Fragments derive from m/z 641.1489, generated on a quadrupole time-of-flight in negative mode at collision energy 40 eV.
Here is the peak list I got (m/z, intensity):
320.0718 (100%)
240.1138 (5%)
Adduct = [2M-H]-
Formula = C14H15N3O4S
